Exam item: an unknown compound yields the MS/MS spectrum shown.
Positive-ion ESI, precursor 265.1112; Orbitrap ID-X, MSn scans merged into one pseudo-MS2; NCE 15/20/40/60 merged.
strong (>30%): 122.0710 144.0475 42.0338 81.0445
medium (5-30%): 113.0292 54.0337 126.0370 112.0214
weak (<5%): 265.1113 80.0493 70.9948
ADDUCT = [M]+
FRAGMENTS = 144.0475 C6H10NOS+, 126.0370 C6H8NS+, 122.0710 C6H8N3+, 113.0292 C5H7NS+, 112.0214 C5H6NS+
FORMULA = C12H17N4OS+
CLASS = Pyrimidines and pyrimidine derivatives
GROUPS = alcohol, thiazole, pyrimidine
SMILES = [n+]1(Cc2cnc(C)nc2N)csc(CCO)c1C
NAME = thiamine
